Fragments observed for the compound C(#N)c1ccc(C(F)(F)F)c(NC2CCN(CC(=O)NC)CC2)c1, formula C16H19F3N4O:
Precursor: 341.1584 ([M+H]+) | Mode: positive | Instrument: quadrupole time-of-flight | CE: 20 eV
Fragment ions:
96.0811(29.4)(C6H10N+) 101.0713(13.7)(C4H9N2O+) 124.0758(3.4)(C7H10NO+) 155.1184(100.0)(C8H15N2O+) 282.1216(15.0)(C14H15F3N3+) 321.1503(3.5)(C16H19F2N4O+) 341.1589(65.2)(C16H20F3N4O+)
Ion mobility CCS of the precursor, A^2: 185.7
